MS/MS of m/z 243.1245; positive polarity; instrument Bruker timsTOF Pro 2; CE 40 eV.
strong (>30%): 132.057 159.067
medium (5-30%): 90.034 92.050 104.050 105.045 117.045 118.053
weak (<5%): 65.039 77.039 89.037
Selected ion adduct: [M+H]+. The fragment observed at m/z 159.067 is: C8H7N4+. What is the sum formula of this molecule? C13H14N4O. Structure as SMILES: CCC(C)c1nc(-c2n[nH]c3ccccc23)no1.
